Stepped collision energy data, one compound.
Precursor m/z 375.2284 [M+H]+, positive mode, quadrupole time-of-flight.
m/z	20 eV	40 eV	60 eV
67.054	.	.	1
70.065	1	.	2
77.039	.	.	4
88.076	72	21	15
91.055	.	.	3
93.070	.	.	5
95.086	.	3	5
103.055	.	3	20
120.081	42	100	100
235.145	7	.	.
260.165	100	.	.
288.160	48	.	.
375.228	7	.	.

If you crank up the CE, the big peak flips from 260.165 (C16H22NO2+) to 120.081 (C8H10N+).
Proposed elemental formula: C21H30N2O4
Assigned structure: O=C(NC(Cc1ccccc1)C(=O)N1CCOCC1)C(O)C1CCCCC1
Compound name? 2-cyclohexyl-2-hydroxy-N-[1-(morpholin-4-yl)-1-oxo-3-phenylpropan-2-yl]acetamide
